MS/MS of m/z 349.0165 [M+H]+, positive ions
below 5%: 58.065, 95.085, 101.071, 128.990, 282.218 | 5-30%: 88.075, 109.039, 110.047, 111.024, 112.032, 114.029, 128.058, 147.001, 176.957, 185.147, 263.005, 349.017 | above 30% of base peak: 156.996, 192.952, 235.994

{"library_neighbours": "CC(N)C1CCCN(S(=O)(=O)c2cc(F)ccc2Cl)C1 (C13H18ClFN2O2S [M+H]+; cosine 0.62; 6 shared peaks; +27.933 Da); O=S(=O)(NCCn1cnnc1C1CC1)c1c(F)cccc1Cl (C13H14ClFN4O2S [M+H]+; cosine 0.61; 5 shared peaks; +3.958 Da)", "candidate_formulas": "C11H10ClFN4O4S (-0.9 ppm), C14H15Cl2O4P (+2.1 ppm), C18H6FN2O3P (-2.3 ppm), C11H7ClF6N2O2 (-2.3 ppm), C20H10ClO2P (-4.2 ppm); 73 CHNOPSFCl formulas within 5 ppm", "formula": "C11H10ClFN4O4S", "precursor_ion": "C11H11ClFN4O4S+", "fragments": "235.994 C8H8ClFNO2S+; 192.952 C6H3ClFO2S+; 176.957 C6H3ClFOS+; 128.990 C6H3ClF+; 114.029 C3H4N3O2+; 109.039 C5H5N2O+", "smiles": "O=C(O)c1cn(CCNS(=O)(=O)c2ccc(F)c(Cl)c2)nn1", "instrument": "Orbitrap ID-X", "collision_energy": "merged NCE 20/30/60"}
